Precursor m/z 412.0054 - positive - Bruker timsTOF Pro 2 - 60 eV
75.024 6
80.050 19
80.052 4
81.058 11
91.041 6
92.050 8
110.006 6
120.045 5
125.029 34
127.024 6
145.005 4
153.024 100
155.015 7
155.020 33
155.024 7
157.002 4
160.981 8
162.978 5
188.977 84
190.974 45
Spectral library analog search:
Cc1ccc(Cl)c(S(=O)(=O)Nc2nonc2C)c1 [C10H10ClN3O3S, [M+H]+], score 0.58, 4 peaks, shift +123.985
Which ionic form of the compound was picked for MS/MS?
[M+Na]+
Which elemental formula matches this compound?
C15H16ClNO5S2
Annotated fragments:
155.015 C7H7O2S+; 153.024 C7H7NOS+; 75.024 C6H3+
Suggested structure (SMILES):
COC(=O)c1c(NS(=O)(=O)c2ccc(OC)c(Cl)c2)sc(C)c1C
So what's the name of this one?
methyl 2-(3-chloro-4-methoxybenzenesulfonamido)-4,5-dimethylthiophene-3-carboxylate
